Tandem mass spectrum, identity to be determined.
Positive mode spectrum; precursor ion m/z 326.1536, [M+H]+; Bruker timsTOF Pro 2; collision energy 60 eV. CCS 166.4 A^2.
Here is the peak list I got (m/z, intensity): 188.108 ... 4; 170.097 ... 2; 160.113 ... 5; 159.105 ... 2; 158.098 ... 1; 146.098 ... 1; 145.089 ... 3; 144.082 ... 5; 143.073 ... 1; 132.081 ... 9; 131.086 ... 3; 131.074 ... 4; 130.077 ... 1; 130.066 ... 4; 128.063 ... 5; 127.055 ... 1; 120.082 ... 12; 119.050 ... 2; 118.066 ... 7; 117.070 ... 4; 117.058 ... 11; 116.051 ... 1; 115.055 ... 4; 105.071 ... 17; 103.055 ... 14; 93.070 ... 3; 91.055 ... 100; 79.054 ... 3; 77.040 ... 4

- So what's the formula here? C15H23N3O3S
- Canonical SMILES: CCN(C)S(=O)(=O)NCc1ccc(CN2CCCC2=O)cc1
